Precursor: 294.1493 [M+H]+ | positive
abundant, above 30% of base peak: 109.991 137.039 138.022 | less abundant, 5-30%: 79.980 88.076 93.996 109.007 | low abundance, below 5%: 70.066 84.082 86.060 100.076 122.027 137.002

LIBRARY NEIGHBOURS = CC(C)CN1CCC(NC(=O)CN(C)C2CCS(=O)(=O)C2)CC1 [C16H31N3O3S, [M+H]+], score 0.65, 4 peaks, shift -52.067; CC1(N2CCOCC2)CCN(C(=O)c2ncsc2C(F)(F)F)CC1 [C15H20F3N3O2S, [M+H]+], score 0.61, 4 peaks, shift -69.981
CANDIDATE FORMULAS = C19H19NO2 (+1.5 ppm), C11H23N3O4S (+3.7 ppm), C14H19F4NO (+6.0 ppm), C12H24NO5P (+9.6 ppm), C16H23NO2S (-10.0 ppm); 21 CHNOPSFCl formulas within 10 ppm
FORMULA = C11H23N3O4S
SMILES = CCN(CC(=O)NC(C)C)S(=O)(=O)N1CCOCC1
INSTRUMENT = Bruker timsTOF Pro 2
COLLISION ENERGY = 60 eV
